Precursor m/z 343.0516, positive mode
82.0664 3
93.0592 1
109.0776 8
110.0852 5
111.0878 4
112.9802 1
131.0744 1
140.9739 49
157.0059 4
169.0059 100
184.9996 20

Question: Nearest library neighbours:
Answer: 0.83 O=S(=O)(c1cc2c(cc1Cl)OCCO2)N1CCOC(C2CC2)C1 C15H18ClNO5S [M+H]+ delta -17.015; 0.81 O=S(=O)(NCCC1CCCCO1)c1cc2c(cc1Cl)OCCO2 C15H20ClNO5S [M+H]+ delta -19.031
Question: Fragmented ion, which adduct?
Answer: [M+H]+
Question: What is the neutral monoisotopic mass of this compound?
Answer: 342.0441
Question: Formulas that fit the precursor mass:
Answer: C14H15ClN2O4S (+0.6 ppm), C10H13F6O4P (-3.6 ppm), C11H13ClF2N2O6 (+3.8 ppm); 129 CHNOPSFCl formulas within 10 ppm
Question: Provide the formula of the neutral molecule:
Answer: C14H15ClN2O4S
Question: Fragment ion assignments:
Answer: 140.9739 C6H2ClO2+, 110.0852 C6H10N2+, 109.0776 C6H9N2+
Question: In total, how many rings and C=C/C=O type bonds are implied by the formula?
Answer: 8
Question: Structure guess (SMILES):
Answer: C1(C#N)(NS(=O)(=O)c2cc3c(cc2Cl)OCCO3)CC1(C)C
Question: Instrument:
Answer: Bruker timsTOF Pro 2
Question: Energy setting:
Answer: 40 eV
Question: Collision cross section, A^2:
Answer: 250.6
